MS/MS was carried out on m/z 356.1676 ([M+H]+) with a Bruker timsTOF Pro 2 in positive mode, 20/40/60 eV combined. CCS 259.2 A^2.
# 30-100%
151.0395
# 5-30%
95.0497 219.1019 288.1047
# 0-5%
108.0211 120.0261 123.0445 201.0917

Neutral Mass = 355.1595
Formula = C18H23F2NO4
Rdbe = 7
Smiles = COc1ccc(C(=O)N2CCOCC(F)(F)C2)c(OC2CCCC2)c1
Name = 4-[2-(cyclopentyloxy)-4-methoxybenzoyl]-6,6-difluoro-1,4-oxazepane
